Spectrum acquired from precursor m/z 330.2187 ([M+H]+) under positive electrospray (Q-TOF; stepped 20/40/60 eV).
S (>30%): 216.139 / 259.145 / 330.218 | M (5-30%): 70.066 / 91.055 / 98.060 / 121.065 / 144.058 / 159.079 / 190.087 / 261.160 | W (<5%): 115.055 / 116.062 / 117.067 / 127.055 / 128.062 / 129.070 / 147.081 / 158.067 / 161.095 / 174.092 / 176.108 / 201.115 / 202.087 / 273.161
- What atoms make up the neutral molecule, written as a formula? C19H27N3O2
- SMILES: C=CCN(C)C(=O)NC1CCN(C2CC2)C1c1cccc(OC)c1
- Exam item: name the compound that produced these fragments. 1-[1-cyclopropyl-2-(3-methoxyphenyl)pyrrolidin-3-yl]-3-methyl-3-(prop-2-en-1-yl)urea
